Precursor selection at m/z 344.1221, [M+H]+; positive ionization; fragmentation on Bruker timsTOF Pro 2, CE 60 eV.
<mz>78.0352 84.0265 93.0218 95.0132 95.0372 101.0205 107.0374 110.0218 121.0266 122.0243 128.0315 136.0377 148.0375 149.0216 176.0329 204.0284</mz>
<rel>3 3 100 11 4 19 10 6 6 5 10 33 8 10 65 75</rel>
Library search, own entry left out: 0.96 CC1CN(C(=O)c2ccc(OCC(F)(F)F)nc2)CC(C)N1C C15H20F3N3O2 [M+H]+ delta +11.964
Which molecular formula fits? C15H16F3N3O3
Precursor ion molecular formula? C15H17F3N3O3+
Assigned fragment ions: 204.0284 C8H5F3NO2+; 176.0329 C7H5F3NO+; 148.0375 C6H5F3N+; 101.0205 C2H4F3O+
Index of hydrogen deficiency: 8
Proposed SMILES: C12CCCN(C(=O)c3ccc(OCC(F)(F)F)nc3)C1CNC2=O
